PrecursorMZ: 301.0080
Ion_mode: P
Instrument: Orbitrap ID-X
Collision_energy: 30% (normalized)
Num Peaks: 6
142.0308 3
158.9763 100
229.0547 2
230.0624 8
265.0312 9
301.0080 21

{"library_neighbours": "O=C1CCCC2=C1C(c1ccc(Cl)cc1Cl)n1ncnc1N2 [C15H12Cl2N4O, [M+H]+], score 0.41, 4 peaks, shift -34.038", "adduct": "[M+H]+", "formula": "C11H10Cl2N4S", "fragments": "265.0312 C11H10ClN4S+, 230.0624 C11H10N4S+, 158.9763 C7H5Cl2+", "neutral_losses": "ClH (hydrogen chloride) to 265.0312", "smiles": "c1c(N)nc(SCc2ccc(Cl)c(Cl)c2)nc1N"}
